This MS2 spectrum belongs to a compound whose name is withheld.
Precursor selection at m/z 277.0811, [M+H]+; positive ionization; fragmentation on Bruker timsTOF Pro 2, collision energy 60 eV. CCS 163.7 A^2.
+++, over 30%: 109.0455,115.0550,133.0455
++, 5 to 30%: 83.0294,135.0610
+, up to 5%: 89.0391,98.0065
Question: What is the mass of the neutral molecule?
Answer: 276.0733
Question: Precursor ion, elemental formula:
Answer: C14H14FN2OS+
Question: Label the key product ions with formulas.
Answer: 135.0610 C9H8F+, 133.0455 C9H6F+, 109.0455 C7H6F+
Question: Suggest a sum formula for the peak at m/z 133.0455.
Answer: C9H6F+
Question: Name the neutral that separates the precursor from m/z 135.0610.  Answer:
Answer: C5H6N2OS
Question: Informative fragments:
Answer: 109.0455 = fluorobenzyl
Question: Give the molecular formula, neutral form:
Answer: C14H13FN2OS
Question: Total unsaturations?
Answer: 9
Question: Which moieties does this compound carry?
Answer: amide, benzene ring, thiazole, aryl fluoride
Question: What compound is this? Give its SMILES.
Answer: O=C(NCc1nccs1)C1(c2ccc(F)cc2)CC1
